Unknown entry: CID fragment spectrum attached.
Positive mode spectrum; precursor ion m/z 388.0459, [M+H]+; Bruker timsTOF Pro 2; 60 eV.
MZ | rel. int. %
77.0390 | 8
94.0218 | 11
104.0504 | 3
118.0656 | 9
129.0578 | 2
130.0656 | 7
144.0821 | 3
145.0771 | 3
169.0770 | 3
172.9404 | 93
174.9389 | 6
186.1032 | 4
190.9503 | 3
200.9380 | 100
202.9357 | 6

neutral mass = 387.0383
precursor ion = C18H16BrFN3O+
formula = C18H15BrFN3O
groups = amide; benzene ring; pyrazole; aryl fluoride; aryl bromide
smiles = Cc1nn(-c2ccccc2)c(C)c1NC(=O)c1ccc(Br)c(F)c1
